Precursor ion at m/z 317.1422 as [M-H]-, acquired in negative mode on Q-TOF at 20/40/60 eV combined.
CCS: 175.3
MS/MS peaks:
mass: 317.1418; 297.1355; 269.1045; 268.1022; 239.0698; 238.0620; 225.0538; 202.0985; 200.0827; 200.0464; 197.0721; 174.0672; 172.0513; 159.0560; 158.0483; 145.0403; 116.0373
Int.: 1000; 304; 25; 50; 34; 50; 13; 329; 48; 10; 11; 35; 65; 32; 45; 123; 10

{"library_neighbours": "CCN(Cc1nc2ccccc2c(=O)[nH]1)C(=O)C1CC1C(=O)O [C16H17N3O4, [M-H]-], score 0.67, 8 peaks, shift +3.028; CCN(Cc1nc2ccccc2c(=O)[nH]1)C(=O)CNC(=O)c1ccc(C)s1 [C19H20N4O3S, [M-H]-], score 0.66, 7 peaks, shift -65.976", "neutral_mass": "318.1492", "candidate_formulas": "C16H19FN4O2 (+0.9 ppm), C12H24F2O7 (+1.5 ppm), C15H23FO6 (+5.1 ppm), C11H22N6O3S (+6.5 ppm); 39 CHNOPSFCl formulas within 10 ppm", "formula": "C16H19FN4O2", "smiles": "CCN(Cc1nc2ccccc2c(=O)[nH]1)C(=O)C1(F)CCNC1", "name": "N-ethyl-3-fluoro-N-[(4-oxo-3,4-dihydroquinazolin-2-yl)methyl]pyrrolidine-3-carboxamide"}
